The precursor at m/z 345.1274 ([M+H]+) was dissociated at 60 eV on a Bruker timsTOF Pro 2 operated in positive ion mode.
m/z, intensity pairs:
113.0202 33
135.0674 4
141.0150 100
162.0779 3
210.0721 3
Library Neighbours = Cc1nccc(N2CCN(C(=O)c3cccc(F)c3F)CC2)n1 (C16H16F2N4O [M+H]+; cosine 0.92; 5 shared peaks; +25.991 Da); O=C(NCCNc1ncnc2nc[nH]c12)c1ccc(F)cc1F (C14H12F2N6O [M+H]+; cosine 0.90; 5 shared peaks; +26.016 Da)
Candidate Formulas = C16H14F2N6O (+1.2 ppm), C12H23Cl2FN4O2 (+5.6 ppm), C15H22Cl2N4O (+8.9 ppm); 81 CHNOPSFCl formulas within 10 ppm
Formula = C16H14F2N6O
Smiles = O=C(c1ccc(F)cc1F)N1CCN(c2ncnc3nc[nH]c23)CC1
Name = 6-[4-(2,4-difluorobenzoyl)piperazin-1-yl]-7H-purine
